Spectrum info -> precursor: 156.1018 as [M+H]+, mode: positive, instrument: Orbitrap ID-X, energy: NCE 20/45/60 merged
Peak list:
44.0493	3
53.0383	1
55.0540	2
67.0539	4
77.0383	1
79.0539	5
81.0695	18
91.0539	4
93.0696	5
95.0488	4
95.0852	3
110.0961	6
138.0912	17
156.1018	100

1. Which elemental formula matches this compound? C8H13NO2
2. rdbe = 3
3. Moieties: carboxylic acid; secondary amine; piperidine
4. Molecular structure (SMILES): O=C(O)C1C2CCC1CNC2
5. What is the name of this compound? 3-AZABICYCLO[3.2.1]OCTANE-8-CARBOXYLIC ACID
